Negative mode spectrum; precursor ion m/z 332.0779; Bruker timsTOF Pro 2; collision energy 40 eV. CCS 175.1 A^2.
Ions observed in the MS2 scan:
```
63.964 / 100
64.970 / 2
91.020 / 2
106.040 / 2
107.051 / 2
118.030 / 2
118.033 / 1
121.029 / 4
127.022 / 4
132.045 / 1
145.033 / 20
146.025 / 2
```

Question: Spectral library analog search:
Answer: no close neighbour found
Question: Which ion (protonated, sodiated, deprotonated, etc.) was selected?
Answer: [M-H]-
Question: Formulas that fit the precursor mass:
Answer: C12H20ClN5S2 (+0.9 ppm), C14H17F2NO4S (+1.6 ppm), C18H9F2N5 (+7.7 ppm), C9H20NO10P (+8.1 ppm), C11H13F2N5O5 (-9.9 ppm); 73 CHNOPSFCl formulas within 10 ppm
Question: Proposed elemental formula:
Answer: C14H17F2NO4S
Question: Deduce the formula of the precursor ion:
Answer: C14H16F2NO4S-
Question: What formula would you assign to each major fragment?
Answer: 145.033 C6H9O2S-; 121.029 C7H5O2-; 63.964 O2S-
Question: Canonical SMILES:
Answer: O=S(=O)(CC(F)(F)CC1CC1)NCc1ccc2c(c1)OCO2
